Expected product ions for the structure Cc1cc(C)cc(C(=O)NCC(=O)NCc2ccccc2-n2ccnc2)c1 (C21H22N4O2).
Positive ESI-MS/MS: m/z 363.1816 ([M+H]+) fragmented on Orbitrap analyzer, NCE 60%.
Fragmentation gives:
79.0540[12]
95.0489[4]
103.0540[7]
105.0697[54]
123.0803[46]
130.0650[6]
133.0647[100]
157.0760[16]
